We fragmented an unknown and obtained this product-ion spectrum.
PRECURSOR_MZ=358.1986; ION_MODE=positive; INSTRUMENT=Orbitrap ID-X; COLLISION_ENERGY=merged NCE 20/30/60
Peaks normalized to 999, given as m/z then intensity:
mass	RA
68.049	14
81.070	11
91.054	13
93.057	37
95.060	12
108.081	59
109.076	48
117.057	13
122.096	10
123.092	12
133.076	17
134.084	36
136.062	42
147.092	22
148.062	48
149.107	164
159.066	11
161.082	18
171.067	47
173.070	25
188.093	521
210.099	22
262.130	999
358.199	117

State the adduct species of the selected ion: [M+H]+. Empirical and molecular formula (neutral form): C17H23N7O2. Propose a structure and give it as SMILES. Cc1n[nH]c(C)c1C1CCCN1c1ncnc2c1ncn2C(CO)CO.
